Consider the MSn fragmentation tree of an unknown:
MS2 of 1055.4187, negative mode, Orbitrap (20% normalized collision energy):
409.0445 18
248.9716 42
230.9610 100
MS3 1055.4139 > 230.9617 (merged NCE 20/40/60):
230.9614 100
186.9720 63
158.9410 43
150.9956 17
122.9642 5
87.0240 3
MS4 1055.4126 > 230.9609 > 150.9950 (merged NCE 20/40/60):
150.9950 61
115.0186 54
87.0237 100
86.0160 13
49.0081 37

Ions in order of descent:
C52H73Cl2O18- -(C43H68O15)-> C9H5Cl2O3-
Q: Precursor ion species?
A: [M-H]-
Q: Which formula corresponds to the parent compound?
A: C52H74Cl2O18
Q: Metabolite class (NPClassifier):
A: Polyketides / Macrolides / Ansa macrolides
Q: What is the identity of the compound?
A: Fidaxomicin
Q: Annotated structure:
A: CCc1c(Cl)c(O)c(Cl)c(O)c1C(=O)OC1C(C)OC(OCC2=CC=CCC(O)C(C)=CC(CC)C(OC3OC(C)(C)C(OC(=O)C(C)C)C(O)C3O)C(C)=CC(C)=CCC(C(C)O)OC2=O)C(OC)C1O
